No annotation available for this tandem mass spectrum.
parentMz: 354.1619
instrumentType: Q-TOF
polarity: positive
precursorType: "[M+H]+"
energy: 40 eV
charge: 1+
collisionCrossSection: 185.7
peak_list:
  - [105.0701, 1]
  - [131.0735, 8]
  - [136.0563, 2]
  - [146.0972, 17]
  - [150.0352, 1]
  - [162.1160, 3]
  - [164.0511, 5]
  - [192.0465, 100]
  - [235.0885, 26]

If [M+H]+ is correct, the neutral compound is 354.1619 - 1.0073 = 353.1546 Da.
formula_candidates=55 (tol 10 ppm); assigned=C20H20FN3O2; error=+1.9 ppm; rdbe=12
Assigned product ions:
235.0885 C12H12FN2O2+, loss of C8H9N
192.0465 C10H7FNO2+, loss of C10H14N2
164.0511 C9H7FNO+, loss of C11H14N2O
Bond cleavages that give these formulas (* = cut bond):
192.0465 *C(=O)c1cc2c(cc1F)NC(=O)CC2
164.0511 *c1cc2c(cc1F)NC(=O)CC2
Annotated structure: 7-fluoro-6-(1-methyl-2,3,4,5-tetrahydro-1H-1,4-benzodiazepine-4-carbonyl)-1,2,3,4-tetrahydroquinolin-2-one (C20H20FN3O2), CN1CCN(C(=O)c2cc3c(cc2F)NC(=O)CC3)Cc2ccccc21
